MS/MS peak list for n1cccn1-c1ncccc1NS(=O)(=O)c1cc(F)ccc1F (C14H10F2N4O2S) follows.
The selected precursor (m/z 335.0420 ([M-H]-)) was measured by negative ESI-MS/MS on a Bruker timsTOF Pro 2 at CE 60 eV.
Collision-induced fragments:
73.008 4
89.004 7
93.015 47
109.009 5
113.021 28
118.041 9
129.016 4
131.049 33
132.057 100
157.052 65
159.068 11
183.037 6
Collision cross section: 166.5
